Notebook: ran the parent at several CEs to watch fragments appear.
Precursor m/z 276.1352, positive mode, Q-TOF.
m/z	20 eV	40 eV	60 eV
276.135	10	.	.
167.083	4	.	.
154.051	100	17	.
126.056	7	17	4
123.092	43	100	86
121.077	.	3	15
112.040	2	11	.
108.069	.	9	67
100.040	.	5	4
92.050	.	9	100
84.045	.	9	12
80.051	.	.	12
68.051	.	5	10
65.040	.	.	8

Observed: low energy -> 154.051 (C7H8NO3+) base peak; high energy -> 92.050 (C6H6N+) base peak.
adduct: [M+H]+
formula: C14H17N3O3
name: 3-(2,5-dioxopyrrolidin-1-yl)-N-methyl-N-(3-methylpyridin-2-yl)propanamide
smiles: Cc1cccnc1N(C)C(=O)CCN1C(=O)CCC1=O
